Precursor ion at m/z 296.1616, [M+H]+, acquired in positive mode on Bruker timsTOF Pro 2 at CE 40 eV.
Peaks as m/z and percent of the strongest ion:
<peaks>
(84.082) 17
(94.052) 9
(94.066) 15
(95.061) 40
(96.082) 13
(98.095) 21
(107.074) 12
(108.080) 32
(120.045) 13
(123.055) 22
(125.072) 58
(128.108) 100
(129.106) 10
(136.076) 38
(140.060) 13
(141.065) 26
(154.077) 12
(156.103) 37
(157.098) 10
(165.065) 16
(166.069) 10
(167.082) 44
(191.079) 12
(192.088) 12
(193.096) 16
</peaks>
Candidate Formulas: C14H21N3O4 (+3.8 ppm), C12H18FN7O (-4.6 ppm), C14H22ClN5 (-6.9 ppm); 20 CHNOPSFCl formulas within 10 ppm
Formula: C14H21N3O4
Rdbe: 6
Smiles: O=C(OC)C(C)N(Cc1cc(=O)n(C)c(=O)n1C)C1CC1
